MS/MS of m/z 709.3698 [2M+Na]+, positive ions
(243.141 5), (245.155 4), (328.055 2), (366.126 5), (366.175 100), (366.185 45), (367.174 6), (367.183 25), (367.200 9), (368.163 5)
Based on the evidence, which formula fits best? C19H25N3O3. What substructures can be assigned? amide, methoxy, tertiary amine, benzene ring, piperazine. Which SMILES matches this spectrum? N1(C(C)c2ccccc2OC)CCN(C(=O)Cc2cc(C)on2)CC1. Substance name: 1-{4-[1-(2-methoxyphenyl)ethyl]piperazin-1-yl}-2-(5-methyl-1,2-oxazol-3-yl)ethan-1-one. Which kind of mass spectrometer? Bruker timsTOF Pro 2. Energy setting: 40 eV. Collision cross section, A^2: 275.9.
